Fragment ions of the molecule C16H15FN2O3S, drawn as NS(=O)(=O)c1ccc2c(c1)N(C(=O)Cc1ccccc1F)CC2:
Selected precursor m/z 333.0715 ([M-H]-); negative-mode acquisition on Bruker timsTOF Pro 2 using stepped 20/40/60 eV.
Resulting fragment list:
+++ >30%: m/z 197.039
++ 5-30%: m/z 79.982 [H2NO2S-] 117.059 [C8H7N-] 133.077 135.025 [C8H4FO-] 181.021 333.071 [C16H14FN2O3S-]
CCS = 175.0
